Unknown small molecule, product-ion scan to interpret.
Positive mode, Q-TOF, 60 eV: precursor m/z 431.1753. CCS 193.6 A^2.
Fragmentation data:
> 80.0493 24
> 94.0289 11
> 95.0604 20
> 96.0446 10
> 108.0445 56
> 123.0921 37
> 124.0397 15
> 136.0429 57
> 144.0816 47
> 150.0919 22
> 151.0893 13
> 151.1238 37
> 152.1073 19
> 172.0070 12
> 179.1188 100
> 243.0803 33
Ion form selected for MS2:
[M+H]+
Identify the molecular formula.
C21H26N4O4S
functional_groups:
amide; sulfonamide; benzene ring; pyridine; indole
Best-matching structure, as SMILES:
CCN(CC)S(=O)(=O)c1ccc(=O)n(CC(=O)NCCc2c[nH]c3ccccc23)c1
